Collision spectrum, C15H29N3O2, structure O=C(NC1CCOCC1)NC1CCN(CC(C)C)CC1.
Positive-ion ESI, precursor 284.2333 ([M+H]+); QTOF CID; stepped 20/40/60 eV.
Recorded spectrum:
intense (> 30 %) | 140.144 [C9H18N+]; 183.150 [C10H19N2O+]; 284.234 [C15H30N3O2+]
moderate (5–30 %) | 84.081 [C5H10N+]; 157.170 [C9H21N2+]
faint (≤ 5 %) | 98.097 [C6H12N+]; 110.097 [C7H12N+]; 125.120 [C8H15N+]; 127.087 [C6H11N2O+]
CCS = 173.5
